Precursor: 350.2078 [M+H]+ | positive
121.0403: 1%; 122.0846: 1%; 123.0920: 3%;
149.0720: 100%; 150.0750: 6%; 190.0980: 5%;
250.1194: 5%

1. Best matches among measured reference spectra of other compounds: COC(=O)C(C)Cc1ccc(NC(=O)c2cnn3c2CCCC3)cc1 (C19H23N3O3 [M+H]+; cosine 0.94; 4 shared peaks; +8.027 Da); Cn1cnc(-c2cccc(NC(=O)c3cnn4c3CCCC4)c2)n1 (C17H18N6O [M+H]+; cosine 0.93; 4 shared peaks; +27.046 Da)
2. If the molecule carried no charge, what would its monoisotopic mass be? 349.2002
3. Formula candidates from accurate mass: C18H27N3O4 (+1.1 ppm), C16H32NO5P (-3.7 ppm), C9H26F3N9S (+6.1 ppm); 27 CHNOPSFCl formulas within 10 ppm
4. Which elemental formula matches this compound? C18H27N3O4
5. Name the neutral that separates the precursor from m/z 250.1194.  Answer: C6H12O
6. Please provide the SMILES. CCOC1CC(NC(=O)c2cnn3c2CCCC3)(C(=O)OC)C1(C)C
7. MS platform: Bruker timsTOF Pro 2
8. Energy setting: 40 eV
9. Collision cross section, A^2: 183.2
